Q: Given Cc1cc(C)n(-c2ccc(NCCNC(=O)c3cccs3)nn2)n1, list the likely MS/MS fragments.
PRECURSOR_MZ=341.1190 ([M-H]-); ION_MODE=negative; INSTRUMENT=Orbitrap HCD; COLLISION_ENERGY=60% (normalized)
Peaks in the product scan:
Large [30-100%]: 41.9980, 82.9955
Medium [5-30%]: 188.0933
Small [0-5%]: 95.0609
